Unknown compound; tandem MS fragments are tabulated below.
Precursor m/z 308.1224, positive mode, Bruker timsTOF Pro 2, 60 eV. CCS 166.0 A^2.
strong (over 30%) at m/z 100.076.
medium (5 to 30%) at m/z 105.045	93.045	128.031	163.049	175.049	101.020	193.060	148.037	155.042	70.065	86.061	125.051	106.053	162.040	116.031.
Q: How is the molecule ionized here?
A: [M+H]+
Q: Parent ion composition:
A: C12H17F3N3O3+
Q: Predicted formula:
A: C12H16F3N3O3
Q: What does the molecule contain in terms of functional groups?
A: amide; alcohol; morpholine; pyrazole; trifluoromethyl
Q: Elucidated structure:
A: O=C(Cn1cc(CCO)c(C(F)(F)F)n1)N1CCOCC1
